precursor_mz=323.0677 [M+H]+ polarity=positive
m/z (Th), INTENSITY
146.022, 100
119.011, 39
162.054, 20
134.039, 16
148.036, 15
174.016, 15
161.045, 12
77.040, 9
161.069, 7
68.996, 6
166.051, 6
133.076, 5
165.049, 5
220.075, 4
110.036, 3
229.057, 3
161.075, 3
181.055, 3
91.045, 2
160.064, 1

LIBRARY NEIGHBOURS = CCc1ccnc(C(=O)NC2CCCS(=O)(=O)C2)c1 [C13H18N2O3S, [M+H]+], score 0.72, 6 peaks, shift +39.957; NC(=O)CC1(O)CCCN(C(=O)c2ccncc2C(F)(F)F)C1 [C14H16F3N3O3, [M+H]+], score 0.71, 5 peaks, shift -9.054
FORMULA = C12H13F3N2O3S
GROUPS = amide, sulfone, pyridine, trifluoromethyl
SMILES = CN(C(=O)c1ccncc1C(F)(F)F)C1CCS(=O)(=O)C1
INSTRUMENT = Bruker timsTOF Pro 2
COLLISION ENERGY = 60 eV
CCS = 162.7
